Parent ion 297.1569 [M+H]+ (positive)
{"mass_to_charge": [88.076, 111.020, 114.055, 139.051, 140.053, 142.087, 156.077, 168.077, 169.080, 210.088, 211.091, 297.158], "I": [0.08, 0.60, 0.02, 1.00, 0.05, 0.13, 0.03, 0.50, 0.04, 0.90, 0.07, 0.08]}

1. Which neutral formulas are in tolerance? C13H20N4O4 (+3.9 ppm), C13H28O3S2 (+5.5 ppm), C8H18F2N8O2 (-8.3 ppm), C13H23ClF2N2O (+9.9 ppm); 22 CHNOPSFCl formulas within 10 ppm
2. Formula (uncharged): C13H20N4O4
3. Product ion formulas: 210.088 C9H12N3O3+, 168.077 C7H10N3O2+, 142.087 C7H12NO2+, 139.051 C6H7N2O2+, 111.020 C4H3N2O2+, 88.076 C4H10NO+
4. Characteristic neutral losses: C4H9NO (morpholine) to 210.088
5. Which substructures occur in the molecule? amide; morpholine; pyrazole
6. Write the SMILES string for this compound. CCOc1cc(C(=O)NCCC(=O)N2CCOCC2)n[nH]1
7. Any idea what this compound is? 5-ethoxy-N-[3-(morpholin-4-yl)-3-oxopropyl]-1H-pyrazole-3-carboxamide
8. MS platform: Bruker timsTOF Pro 2
9. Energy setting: 20/40/60 eV combined
10. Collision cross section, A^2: 171.3
